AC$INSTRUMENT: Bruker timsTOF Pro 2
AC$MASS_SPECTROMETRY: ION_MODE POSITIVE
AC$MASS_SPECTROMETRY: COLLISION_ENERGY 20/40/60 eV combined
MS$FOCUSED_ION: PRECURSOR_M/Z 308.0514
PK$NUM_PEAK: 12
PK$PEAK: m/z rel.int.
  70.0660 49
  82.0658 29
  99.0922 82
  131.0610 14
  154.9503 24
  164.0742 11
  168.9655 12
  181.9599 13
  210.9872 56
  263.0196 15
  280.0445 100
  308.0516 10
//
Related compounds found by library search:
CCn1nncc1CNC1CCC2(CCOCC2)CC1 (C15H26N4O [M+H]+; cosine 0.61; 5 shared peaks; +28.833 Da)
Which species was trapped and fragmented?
[M+H]+
Composition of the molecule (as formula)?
C12H14BrN5
In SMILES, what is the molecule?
Brc1ccc(-c2nnn(CC3CCNC3)n2)cc1
Which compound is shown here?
5-(4-bromophenyl)-2-[(pyrrolidin-3-yl)methyl]-2H-1,2,3,4-tetrazole
